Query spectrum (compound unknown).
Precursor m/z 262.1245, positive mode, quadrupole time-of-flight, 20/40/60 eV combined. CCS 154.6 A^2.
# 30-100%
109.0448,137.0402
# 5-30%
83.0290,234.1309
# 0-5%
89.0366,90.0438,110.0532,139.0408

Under [M+H-H2O]+, neutral M equals 262.1245 + 17.0033 = 279.1278 Da.
Of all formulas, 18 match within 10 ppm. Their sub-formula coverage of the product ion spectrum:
C8H18FN7OS +0.1 ppm, 92%
C15H18FNO3 +2.6 ppm, 99%
C8H15F2N7O2 +8.1 ppm, 92%
The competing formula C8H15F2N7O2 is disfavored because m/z 234.1309, explained by C15H18FNO3 as C14H17FNO+, is not a subformula ion of it.
Formula C15H18FNO3 matches the most product ion signal (+2.6 ppm, 7 rings plus double bonds).
Subformula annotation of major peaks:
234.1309 C14H17FNO+, loss of carbon monoxide (CO)
137.0402 C8H6FO+, loss of C7H11NO
109.0448 C7H6F+, loss of C8H11NO2; fluorobenzyl
Cleavage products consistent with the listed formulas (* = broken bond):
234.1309 *C1C(C)CCCN1C(=O)c1ccc(F)cc1C
137.0402 *C(=O)c1ccc(F)cc1C
109.0448 *c1ccc(F)cc1C
We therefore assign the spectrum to Cc1cc(F)ccc1C(=O)N1CCCC(C)C1C(=O)O, a compound of formula C15H18FNO3.
